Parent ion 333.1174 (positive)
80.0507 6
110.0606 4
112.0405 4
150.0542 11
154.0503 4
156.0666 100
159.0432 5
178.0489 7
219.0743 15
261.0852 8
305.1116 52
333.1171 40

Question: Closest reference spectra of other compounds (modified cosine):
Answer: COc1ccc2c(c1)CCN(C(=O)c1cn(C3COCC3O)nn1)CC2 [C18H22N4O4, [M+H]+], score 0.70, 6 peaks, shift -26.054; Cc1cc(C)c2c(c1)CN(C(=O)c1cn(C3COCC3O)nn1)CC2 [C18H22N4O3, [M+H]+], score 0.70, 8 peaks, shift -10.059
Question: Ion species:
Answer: [M+H]+
Question: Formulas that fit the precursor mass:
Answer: C9H21ClN4O7 (+0.7 ppm), C13H15F3N4O3 (+1.5 ppm), C16H20N4S2 (-8.5 ppm); 73 CHNOPSFCl formulas within 10 ppm
Question: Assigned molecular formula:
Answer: C13H15F3N4O3
Question: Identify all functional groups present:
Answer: amide, alcohol, trifluoromethyl
Question: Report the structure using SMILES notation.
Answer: N1(C(=O)c2cn(C3COCC3O)nn2)CC=C(C(F)(F)F)CC1
Question: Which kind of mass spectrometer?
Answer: Bruker timsTOF Pro 2
Question: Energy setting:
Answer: 20/40/60 eV combined
Question: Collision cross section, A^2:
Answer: 174.8
